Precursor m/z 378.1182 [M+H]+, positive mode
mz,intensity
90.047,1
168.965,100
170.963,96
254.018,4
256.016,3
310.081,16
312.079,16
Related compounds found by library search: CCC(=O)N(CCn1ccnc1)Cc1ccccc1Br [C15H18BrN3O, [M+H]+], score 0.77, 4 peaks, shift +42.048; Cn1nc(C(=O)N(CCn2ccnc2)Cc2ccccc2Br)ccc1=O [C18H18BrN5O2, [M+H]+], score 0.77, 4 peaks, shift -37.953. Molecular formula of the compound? C18H24BrN3O. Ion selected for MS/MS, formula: C18H25BrN3O+. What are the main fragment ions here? 310.081 C15H21BrNO+, 254.018 C11H13BrNO+, 168.965 C7H6Br+. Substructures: amide, benzene ring, imidazole, aryl bromide. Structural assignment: CC(C)(C)CC(=O)N(CCn1ccnc1)Cc1ccccc1Br. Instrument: Bruker timsTOF Pro 2. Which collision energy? 40 eV. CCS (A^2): 181.0.
